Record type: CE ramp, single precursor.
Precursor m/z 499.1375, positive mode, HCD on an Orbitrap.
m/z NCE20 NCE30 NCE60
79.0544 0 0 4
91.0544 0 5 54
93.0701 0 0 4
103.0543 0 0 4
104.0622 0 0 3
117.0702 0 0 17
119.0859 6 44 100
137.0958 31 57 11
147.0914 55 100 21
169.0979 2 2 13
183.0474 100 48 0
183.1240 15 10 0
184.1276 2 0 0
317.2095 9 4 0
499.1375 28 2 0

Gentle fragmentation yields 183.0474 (C9H11O2S+) as the main ion, while stronger fragmentation makes 119.0859 (C9H11+) the main ion.
{"adduct": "[M+H]+", "fragments": "183.0474 C9H11O2S+; 119.0859 C9H11+; 117.0702 C9H9+", "formula": "C25H26N2O5S2", "smiles": "Cc1cc(C)c(S(=O)(=O)n2c(=O)n(S(=O)(=O)c3cc(C)c(C)cc3C)c3ccccc32)cc1C"}
